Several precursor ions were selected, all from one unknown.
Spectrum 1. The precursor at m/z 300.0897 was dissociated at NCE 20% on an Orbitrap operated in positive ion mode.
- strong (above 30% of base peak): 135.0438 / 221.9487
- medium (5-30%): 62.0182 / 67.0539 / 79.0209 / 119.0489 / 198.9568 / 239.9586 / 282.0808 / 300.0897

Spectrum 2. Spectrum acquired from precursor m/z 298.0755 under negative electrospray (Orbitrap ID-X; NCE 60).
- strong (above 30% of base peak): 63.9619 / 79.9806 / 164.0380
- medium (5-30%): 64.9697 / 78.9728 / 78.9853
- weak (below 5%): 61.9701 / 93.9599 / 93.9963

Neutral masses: 299.0824 from 300.0897 as [M+H]+, 299.0828 from 298.0755 as [M-H]-.
1. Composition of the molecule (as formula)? C13H17NO5S
2. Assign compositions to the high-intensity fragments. from the [M-H]- precursor, 164.0380 C5H10NO3S-, 79.9806 H2NO2S-, 78.9728 HNO2S-, 64.9697 HO2S-, 63.9619 O2S-
3. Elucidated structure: c1(C(=O)O)cccc(CNS(=O)(=O)CC2CCCO2)c1
